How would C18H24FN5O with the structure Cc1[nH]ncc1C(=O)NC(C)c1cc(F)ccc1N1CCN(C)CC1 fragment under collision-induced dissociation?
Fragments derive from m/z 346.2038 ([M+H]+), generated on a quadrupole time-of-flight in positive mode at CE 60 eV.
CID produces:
m/z:109.041; i:100; assignment:C5H5N2O+
m/z:162.072; i:69; assignment:C10H9FN+
m/z:148.057; i:47; assignment:C9H7FN+
m/z:149.062; i:38; assignment:C9H8FN+
m/z:150.072; i:30; assignment:C9H9FN+
m/z:136.056; i:24; assignment:C8H7FN+
m/z:135.049; i:24; assignment:C8H6FN+
m/z:178.103; i:15; assignment:C11H13FN+
m/z:164.087; i:15; assignment:C10H11FN+
m/z:206.122; i:13; assignment:C12H15FN2+
m/z:176.087; i:8; assignment:C11H11FN+
m/z:205.115; i:7; assignment:C12H14FN2+
m/z:192.105; i:7; assignment:C11H13FN2+
m/z:191.099; i:6; assignment:C11H12FN2+
m/z:177.083; i:5; assignment:C10H10FN2+
m/z:124.056; i:4; assignment:C7H7FN+
